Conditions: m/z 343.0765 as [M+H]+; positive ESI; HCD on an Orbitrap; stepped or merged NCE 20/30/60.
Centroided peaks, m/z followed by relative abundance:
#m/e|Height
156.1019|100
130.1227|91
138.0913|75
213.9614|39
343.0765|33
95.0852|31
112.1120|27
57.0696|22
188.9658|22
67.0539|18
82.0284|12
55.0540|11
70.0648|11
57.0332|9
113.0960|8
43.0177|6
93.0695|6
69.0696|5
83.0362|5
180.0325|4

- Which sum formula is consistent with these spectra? C13H19BrN4O2
- Structure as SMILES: CC1(C)CN(C(=O)NCc2ncc(Br)cn2)CCC1O
